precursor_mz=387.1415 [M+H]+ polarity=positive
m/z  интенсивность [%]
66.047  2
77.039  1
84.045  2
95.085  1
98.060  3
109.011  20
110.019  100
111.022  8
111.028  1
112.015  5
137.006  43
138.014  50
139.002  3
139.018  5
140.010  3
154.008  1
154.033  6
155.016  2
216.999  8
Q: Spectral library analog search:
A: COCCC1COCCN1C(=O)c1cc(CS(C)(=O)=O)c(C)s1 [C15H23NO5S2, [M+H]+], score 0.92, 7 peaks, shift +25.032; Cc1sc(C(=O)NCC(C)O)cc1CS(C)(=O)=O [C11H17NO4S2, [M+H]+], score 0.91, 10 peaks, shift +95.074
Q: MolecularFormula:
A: C17H26N2O4S2
Q: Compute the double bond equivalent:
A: 6
Q: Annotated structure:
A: Cc1sc(C(=O)NC2CCC(=O)NC2C(C)(C)C)cc1CS(C)(=O)=O
Q: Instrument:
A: Bruker timsTOF Pro 2
Q: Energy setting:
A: 60 eV
Q: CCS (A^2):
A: 185.8
